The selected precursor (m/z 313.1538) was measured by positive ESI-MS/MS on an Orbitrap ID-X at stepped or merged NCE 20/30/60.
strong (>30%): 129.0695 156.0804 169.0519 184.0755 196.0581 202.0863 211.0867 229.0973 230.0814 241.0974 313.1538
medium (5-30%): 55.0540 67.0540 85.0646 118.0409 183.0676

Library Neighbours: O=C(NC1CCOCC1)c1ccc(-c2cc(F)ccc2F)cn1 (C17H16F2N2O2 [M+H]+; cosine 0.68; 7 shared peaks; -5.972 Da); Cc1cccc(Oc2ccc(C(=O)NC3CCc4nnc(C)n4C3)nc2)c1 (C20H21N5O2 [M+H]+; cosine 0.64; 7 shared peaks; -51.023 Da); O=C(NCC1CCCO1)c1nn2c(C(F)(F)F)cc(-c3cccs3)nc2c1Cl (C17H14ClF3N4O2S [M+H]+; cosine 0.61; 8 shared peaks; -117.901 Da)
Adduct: [M+H]+
Formula: C18H20N2O3
Fragments: 241.0974 C14H13N2O2+; 229.0973 C13H13N2O2+; 211.0867 C13H11N2O+; 184.0755 C12H10NO+; 183.0676 C12H9NO+; 169.0519 C11H7NO+; 156.0804 C11H10N+; 67.0540 C5H7+
Smiles: COc1ccccc1-c1ccc(C(=O)NC2CCOCC2)nc1
